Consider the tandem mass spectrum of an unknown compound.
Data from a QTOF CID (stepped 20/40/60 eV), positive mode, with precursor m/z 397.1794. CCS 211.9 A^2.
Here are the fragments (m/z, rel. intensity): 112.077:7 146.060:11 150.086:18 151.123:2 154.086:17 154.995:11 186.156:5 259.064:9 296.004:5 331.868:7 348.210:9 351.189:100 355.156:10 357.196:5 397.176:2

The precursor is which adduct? [M+H]+. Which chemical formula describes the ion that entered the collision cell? C19H29N2O5S+. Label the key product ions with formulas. 154.086 C8H12NO2+, 146.060 C9H8NO+, 112.077 C6H10NO+. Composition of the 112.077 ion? C6H10NO+. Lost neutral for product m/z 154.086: C11H17NO3S. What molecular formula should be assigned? C19H28N2O5S. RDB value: 7. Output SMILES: CCN(CC)S(=O)(=O)c1ccc(CCC(=O)N2CCC(C)(C(=O)O)C2)cc1. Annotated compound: 1-{3-[4-(diethylsulfamoyl)phenyl]propanoyl}-3-methylpyrrolidine-3-carboxylic acid.
